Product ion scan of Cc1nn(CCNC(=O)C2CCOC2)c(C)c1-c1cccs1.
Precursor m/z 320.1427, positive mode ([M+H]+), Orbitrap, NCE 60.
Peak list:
44.0494 | 5 (C2H6N+); 45.0334 | 9 (C2H5O+);
68.0493 | 38 (C4H6N+); 69.0333 | 9 (C4H5O+);
71.0489 | 3 (C4H7O+); 81.0333 | 3 (C5H5O+);
98.0599 | 54 (C5H8NO+); 112.0756 | 23 (C6H10NO+);
142.0863 | 100 (C7H12NO2+); 179.0641 | 13 (C9H11N2S+);
180.0215 | 2; 205.0801 | 3 (C11H13N2S+)
